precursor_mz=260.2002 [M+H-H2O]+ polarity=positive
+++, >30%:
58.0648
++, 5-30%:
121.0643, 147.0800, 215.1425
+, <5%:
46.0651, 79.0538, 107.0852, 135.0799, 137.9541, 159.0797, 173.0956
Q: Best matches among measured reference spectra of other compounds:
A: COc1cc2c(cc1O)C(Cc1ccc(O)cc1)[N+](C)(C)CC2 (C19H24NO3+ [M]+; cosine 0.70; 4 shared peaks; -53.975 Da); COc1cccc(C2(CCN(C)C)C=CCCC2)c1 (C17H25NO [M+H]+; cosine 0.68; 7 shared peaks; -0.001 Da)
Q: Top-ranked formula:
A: C17H27NO2
Q: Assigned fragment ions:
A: 147.0800 C10H11O+, 121.0643 C8H9O+, 58.0648 C3H8N+
Q: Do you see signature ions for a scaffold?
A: 58.0648 = dimethyliminium
Q: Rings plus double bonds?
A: 5
Q: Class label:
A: Benzenoids > Phenol ethers > Anisoles
Q: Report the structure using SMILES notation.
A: COc1ccc(C(CN(C)C)C2(O)CCCCC2)cc1
Q: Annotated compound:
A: venlafaxine
Q: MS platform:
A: Orbitrap ID-X
Q: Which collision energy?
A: NCE 30%
